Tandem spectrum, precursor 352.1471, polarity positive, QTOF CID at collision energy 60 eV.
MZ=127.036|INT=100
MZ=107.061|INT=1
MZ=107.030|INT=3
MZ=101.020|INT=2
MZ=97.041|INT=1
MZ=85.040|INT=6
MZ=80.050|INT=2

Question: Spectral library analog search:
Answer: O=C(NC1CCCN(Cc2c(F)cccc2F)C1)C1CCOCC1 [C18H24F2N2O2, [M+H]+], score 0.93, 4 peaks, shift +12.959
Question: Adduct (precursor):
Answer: [M+H]+
Question: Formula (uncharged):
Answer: C17H19F2N3O3
Question: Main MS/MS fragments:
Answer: 127.036 C7H5F2+; 85.040 C3H5N2O+
Question: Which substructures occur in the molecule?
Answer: amide; benzene ring; pyrazole; aryl fluoride
Question: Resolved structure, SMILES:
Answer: O=C(CCCc1cc(F)ccc1F)NC1COCC1Oc1cn[nH]c1
Question: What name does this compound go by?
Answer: 4-(2,5-difluorophenyl)-N-[(3S,4S)-4-(1H-pyrazol-4-yloxy)oxolan-3-yl]butanamide
